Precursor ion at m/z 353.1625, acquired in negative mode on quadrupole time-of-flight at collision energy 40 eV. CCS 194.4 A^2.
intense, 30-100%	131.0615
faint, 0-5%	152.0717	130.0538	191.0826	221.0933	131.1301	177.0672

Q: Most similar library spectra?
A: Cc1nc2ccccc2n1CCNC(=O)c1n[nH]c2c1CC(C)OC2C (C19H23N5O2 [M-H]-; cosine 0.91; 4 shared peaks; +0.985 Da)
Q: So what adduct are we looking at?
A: [M-H]-
Q: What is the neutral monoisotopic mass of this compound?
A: 354.1692
Q: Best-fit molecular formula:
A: C19H22N4O3
Q: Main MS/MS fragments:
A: 152.0717 C8H10NO2-, 131.0615 C8H7N2-, 130.0538 C8H6N2-
Q: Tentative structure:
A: COC(=O)c1c(C)[nH]c(C(=O)NCCn2c(C)nc3ccccc32)c1C
